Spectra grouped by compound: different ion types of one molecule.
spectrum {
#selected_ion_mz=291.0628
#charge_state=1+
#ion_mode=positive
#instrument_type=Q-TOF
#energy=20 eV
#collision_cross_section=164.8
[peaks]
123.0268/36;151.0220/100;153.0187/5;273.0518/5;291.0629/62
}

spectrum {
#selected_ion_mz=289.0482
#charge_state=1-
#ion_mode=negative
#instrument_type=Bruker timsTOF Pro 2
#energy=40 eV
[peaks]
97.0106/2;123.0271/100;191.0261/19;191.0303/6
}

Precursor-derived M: 290.0555 from 291.0628 as [M+H]+, 290.0555 from 289.0482 as [M-H]-.
1. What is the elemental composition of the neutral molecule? C14H14N2OS2
2. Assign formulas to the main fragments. from the [M+H]+ precursor, 273.0518 C14H13N2S2+, 151.0220 C8H7OS+, 123.0268 C7H7S+
3. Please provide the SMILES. O=C(Nc1nc(C2CC2)cs1)c1sccc1C1CC1
